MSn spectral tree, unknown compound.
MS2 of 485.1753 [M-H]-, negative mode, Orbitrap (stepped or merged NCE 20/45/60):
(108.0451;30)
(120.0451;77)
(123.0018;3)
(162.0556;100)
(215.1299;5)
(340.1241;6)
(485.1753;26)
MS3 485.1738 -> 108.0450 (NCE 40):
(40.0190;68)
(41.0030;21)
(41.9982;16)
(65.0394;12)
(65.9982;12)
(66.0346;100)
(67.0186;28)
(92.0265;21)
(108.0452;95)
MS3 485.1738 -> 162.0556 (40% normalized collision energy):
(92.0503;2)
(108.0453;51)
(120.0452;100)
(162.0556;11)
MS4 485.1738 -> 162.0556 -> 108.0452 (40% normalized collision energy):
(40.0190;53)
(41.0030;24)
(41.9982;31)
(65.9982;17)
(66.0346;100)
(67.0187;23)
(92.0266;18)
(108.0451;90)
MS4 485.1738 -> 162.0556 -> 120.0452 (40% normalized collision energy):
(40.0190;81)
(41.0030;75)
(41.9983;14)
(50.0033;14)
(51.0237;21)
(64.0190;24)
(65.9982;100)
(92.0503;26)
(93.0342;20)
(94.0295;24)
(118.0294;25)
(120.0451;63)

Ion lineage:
C26H25N6O2S- -(C20H19N5OS)-> C6H6NO-
C26H25N6O2S- -(C17H17N5S)-> C9H8NO2- -(C3H2O)-> C6H6NO-
C26H25N6O2S- -(C17H17N5S)-> C9H8NO2- -(C2H2O)-> C7H6NO-
Question: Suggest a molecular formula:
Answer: C26H26N6O2S
Question: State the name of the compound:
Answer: Olmutinib
Question: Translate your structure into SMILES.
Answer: O=C(C=C)Nc1cccc(Oc2nc(Nc3ccc(N4CCN(C)CC4)cc3)nc3ccsc23)c1
